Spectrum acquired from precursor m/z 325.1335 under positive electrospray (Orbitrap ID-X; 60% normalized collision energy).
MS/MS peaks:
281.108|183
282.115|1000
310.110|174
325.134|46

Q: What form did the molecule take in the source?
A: [M+H]+
Q: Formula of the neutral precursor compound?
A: C22H16N2O
Q: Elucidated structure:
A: COc1ccc2[nH]c3c(-c4cccc5ccccc45)nccc3c2c1
